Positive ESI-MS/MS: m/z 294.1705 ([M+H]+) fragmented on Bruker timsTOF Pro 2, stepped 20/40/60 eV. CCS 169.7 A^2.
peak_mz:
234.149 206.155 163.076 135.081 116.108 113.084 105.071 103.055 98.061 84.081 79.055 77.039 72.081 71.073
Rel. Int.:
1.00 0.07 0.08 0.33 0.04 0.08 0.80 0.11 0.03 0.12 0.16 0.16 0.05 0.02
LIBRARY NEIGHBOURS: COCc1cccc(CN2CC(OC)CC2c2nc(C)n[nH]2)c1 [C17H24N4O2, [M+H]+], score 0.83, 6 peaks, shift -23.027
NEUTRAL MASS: 293.1627
CANDIDATE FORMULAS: C9H23N7O2S (-0.6 ppm), C16H23NO4 (+1.8 ppm), C9H20F5N5 (-2.3 ppm), C17H24FNS (+6.4 ppm), C14H20FN5O (-6.7 ppm); 14 CHNOPSFCl formulas within 10 ppm
FORMULA: C16H23NO4
SMILES: COC(=O)C(NC(=O)COc1c(C)cccc1C)C(C)C
